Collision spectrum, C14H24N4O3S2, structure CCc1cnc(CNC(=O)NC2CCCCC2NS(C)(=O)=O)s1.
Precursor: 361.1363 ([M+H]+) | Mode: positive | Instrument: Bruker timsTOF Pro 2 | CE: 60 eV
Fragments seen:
strong (>30%): 126.038 99.027
medium (5-30%): 81.071 98.097
weak (<5%): 79.054 97.011 82.068 141.103
CCS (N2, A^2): 179.6
